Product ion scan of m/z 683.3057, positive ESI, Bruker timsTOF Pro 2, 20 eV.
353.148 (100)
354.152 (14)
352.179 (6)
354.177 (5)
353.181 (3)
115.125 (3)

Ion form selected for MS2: [2M+Na]+. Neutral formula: C18H22N2O4. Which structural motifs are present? amide, lactam, alcohol, benzene ring. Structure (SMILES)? CC(O)(CN1Cc2ccccc2C1=O)C(=O)N1CC(O)(C2CC2)C1.
